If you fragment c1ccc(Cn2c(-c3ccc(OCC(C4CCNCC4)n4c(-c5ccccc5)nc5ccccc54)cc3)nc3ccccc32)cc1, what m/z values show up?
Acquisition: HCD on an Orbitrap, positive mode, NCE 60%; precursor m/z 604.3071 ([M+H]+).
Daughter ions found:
30-100%	91.0539 [C7H7+]
5-30%	110.0961 [C7H12N+] 195.0917 [C13H11N2+]
0-5%	65.0383 [C5H5+] 82.0648 [C5H8N+] 211.0869 [C13H11N2O+] 301.1347 [C20H17N2O+]
